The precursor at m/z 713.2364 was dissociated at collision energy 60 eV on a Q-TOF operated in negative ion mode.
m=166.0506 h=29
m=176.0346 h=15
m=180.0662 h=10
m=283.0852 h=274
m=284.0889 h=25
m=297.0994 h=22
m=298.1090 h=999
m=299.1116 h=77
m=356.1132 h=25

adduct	[2M-H]-
formula	C19H19NO6
precursor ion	C38H37N2O12-
fragments	298.1090 C17H16NO4-
rdbe	11
smiles	N(C(=O)c1ccc(OC)c(OCC(=O)O)c1)C1COc2ccccc2C1
name	2-{5-[(3,4-dihydro-2H-1-benzopyran-3-yl)carbamoyl]-2-methoxyphenoxy}acetic acid
